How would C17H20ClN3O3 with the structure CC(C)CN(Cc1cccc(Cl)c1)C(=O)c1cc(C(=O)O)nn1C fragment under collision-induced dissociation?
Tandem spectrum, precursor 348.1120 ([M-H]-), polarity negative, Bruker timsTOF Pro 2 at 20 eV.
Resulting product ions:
m/z 81.0448 | 6 C4H5N2- / 220.0893 | 3 / 222.0673 | 11 C13H8N3O- / 235.1025 | 2 / 263.0972 | 4 / 276.1261 | 5 C15H19ClN3- / 277.1119 | 7 / 304.1229 | 100 C16H19ClN3O- / 348.1144 | 15 C17H19ClN3O3-
